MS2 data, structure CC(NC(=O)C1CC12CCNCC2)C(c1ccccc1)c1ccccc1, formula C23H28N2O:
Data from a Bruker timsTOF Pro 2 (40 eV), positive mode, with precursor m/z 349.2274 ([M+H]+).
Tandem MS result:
Peak m/z:
79.054,81.070,91.054,93.070,109.065,110.096,115.054,117.070,120.081,138.092,167.086,195.117
relative abundance:
10,39,100,7,66,18,7,58,8,30,10,81
CCS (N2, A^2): 192.3
